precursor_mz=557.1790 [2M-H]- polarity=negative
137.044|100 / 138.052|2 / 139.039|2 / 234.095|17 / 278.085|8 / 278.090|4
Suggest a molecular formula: C14H17NO3S
Ion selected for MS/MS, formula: C28H33N2O6S2-
Inferred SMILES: O=C(O)C1CCN(C(=O)c2cc3c(s2)CCCC3)C1
Instrument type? Bruker timsTOF Pro 2
Which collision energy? 60 eV
Collision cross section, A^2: 223.8
